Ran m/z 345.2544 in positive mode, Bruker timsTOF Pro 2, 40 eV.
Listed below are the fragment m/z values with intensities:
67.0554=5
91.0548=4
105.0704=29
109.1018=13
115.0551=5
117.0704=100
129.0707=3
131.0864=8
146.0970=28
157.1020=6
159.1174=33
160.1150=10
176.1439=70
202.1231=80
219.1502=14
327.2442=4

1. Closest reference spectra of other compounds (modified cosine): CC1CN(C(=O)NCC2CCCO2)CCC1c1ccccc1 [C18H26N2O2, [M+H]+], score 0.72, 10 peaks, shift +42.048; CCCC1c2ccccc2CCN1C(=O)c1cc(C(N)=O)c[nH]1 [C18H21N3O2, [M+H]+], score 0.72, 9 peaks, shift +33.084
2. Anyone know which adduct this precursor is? [M+H]+
3. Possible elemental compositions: C21H32N2O2 (+2.2 ppm), C16H30F2N6 (-8.4 ppm), C19H31F3N2 (+9.3 ppm); 15 CHNOPSFCl formulas within 10 ppm
4. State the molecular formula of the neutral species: C21H32N2O2
5. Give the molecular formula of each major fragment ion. 219.1502 C13H19N2O+, 202.1231 C13H16NO+, 176.1439 C12H18N+, 159.1174 C12H15+, 146.0970 C10H12N+, 117.0704 C9H9+, 109.1018 C8H13+, 105.0704 C8H9+
6. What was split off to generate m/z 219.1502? C8H14O
7. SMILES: CCC1(O)CCC(NC(=O)N2CCc3ccccc3C(C)(C)C2)CC1
